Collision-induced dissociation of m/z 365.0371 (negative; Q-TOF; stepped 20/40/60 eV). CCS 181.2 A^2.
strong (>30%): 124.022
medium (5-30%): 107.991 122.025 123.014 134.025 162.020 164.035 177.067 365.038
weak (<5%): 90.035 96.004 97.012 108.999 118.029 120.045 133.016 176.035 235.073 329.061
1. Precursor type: [M-H]-
2. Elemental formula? C16H15ClN2O4S
3. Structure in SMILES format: CN(Cc1ccc(Cl)s1)C(=O)COc1cccc2c1NC(=O)CO2
